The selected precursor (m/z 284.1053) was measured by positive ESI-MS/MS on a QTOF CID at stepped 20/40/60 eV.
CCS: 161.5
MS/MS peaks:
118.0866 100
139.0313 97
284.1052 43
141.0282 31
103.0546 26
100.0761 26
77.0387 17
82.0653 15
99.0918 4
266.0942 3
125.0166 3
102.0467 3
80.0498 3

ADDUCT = [M+H]+
NEUTRAL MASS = 283.0975
PRECURSOR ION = C14H19ClNO3+
FRAGMENTS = 139.0313 C8H8Cl+, 118.0866 C5H12NO2+, 103.0546 C8H7+, 100.0761 C5H10NO+, 77.0387 C6H5+
DIAGNOSTIC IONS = 125.0166 = chlorobenzyl; 77.0387 = phenyl
FORMULA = C14H18ClNO3
RDBE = 6
GROUPS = amide; alcohol; benzene ring; pyrrolidine; aryl chloride
SMILES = Cc1cccc(CC(=O)N2CC(O)CC2CO)c1Cl
